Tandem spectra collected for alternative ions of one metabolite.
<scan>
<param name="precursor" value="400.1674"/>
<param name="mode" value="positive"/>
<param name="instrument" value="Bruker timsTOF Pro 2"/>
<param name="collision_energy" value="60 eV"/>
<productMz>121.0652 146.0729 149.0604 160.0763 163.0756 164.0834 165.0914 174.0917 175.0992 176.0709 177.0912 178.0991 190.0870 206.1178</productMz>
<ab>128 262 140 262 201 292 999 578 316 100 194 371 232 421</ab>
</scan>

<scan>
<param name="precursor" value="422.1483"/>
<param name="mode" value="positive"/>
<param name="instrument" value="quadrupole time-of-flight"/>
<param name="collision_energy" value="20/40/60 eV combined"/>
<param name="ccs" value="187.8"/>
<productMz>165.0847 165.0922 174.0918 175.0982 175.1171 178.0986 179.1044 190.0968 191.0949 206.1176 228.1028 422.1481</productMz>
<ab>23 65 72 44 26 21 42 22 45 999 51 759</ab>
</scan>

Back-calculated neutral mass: 399.1601 from 400.1674 as [M+H]+, 399.1591 from 422.1483 as [M+Na]+.
Formula: C21H22FN3O4
Fragments: from the [M+H]+ precursor, 206.1178 C12H16NO2+, 175.0992 C11H13NO+, 174.0917 C11H12NO+, 165.0914 C10H13O2+, 163.0756 C10H11O2+
Smiles: COc1cc2c(cc1OC)CN(Cc1nc(COc3ccc(F)cc3)no1)CC2
